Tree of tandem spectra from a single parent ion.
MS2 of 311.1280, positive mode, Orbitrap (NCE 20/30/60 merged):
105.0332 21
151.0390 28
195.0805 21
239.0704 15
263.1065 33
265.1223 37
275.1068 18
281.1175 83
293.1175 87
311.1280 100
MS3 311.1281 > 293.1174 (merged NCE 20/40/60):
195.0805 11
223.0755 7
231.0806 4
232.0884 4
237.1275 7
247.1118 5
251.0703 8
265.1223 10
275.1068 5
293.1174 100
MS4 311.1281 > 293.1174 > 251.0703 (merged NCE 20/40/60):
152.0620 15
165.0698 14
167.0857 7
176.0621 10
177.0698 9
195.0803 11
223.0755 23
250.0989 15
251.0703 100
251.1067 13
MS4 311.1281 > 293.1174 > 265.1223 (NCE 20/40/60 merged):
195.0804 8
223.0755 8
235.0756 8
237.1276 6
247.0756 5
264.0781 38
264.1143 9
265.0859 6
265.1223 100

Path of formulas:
C19H19O4+ -(H2O)-> C19H17O3+ -(C3H6)-> C16H11O3+
C19H19O4+ -(H2O)-> C19H17O3+ -(CO)-> C18H17O2+
Question: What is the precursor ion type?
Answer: [M+H]+
Question: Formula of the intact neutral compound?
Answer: C19H18O4
Question: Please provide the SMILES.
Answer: CC1Cc2ccc3c(c2C(O)C1)C(=O)c1cccc(O)c1C3O
